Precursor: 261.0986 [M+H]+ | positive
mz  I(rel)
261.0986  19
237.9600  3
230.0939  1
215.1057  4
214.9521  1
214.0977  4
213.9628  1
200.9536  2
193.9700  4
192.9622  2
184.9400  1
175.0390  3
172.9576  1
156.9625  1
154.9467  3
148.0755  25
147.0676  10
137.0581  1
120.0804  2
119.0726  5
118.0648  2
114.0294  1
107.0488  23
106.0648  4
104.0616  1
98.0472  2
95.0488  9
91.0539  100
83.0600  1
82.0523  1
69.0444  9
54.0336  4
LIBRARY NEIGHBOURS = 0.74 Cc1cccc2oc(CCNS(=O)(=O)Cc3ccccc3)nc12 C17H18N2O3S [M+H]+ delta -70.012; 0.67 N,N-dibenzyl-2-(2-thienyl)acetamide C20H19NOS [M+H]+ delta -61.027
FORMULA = C12H12N4O3
SMILES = c1cccc(CNC(=O)Cn2ccnc2[N+](=O)[O-])c1
NAME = Benznidazole
INSTRUMENT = Orbitrap ID-X
COLLISION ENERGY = 20% (normalized)
